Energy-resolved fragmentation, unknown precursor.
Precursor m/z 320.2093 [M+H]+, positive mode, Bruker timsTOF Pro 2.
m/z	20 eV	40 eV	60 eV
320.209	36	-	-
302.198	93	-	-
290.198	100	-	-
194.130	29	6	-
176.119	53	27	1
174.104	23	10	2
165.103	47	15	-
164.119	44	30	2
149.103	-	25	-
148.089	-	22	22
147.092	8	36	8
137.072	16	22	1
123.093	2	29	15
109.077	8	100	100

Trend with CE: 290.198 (C15H24N5O+) dominant early, 109.077 (C6H9N2+) dominant late.
MS2 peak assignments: 302.198 C16H24N5O+; 290.198 C15H24N5O+; 194.130 C10H16N3O+; 176.119 C10H14N3+; 174.104 C10H12N3+; 165.103 C9H13N2O+; 164.119 C9H14N3+; 148.089 C8H10N3+. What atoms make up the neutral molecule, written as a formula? C16H25N5O2. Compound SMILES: CCCCc1noc(CNC2CCOC2c2cnn(C)c2C)n1.
